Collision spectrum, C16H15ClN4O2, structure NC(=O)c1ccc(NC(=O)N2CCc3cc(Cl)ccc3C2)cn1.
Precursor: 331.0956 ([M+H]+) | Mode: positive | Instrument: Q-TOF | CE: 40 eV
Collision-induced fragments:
286.075 ... 999
258.080 ... 40
250.098 ... 24
231.069 ... 33
194.038 ... 460
176.027 ... 229
166.043 ... 91
164.046 ... 38
159.068 ... 68
151.032 ... 243
148.051 ... 471
147.020 ... 240
139.032 ... 199
137.036 ... 36
121.040 ... 77
119.025 ... 368
116.063 ... 46
115.055 ... 41
109.040 ... 36
Collision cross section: 185.4
